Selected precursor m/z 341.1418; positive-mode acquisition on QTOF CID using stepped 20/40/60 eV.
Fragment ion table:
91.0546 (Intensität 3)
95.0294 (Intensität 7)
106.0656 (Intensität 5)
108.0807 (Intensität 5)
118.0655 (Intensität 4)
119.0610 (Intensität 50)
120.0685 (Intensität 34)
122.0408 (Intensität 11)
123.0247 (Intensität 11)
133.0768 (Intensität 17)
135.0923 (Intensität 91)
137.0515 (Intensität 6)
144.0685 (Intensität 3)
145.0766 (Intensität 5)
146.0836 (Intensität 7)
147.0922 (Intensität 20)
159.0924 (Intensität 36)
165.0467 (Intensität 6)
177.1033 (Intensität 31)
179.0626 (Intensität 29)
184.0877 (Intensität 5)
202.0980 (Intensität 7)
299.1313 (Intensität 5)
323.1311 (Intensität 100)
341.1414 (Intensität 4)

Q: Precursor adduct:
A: [M+H]+
Q: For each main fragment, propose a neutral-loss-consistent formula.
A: 323.1311 C18H16FN4O+; 179.0626 C9H8FN2O+; 147.0922 C9H11N2+; 146.0836 C9H10N2+; 120.0685 C7H8N2+
Q: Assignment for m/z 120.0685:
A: C7H8N2+
Q: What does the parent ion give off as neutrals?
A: H2O (water) to 323.1311
Q: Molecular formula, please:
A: C18H17FN4O2
Q: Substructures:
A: amide, aniline nitrogen, benzene ring, aryl fluoride
Q: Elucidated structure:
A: CC(=O)N(C)c1ccccc1NCc1nnc(-c2ccc(F)cc2)o1
Q: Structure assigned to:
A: N-[2-({[5-(4-fluorophenyl)-1,3,4-oxadiazol-2-yl]methyl}amino)phenyl]-N-methylacetamide
